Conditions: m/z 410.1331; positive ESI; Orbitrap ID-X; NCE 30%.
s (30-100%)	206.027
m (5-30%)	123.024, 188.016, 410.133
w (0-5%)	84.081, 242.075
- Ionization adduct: [M+H]+
- Formula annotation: C22H20FN3O2S
- Major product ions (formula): 188.016 C10H6NOS+; 123.024 C7H4FO+
- Best-matching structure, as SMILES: O=C(c1cccc(F)c1)N1CCCN(C(=O)c2ncsc2-c2ccccc2)CC1
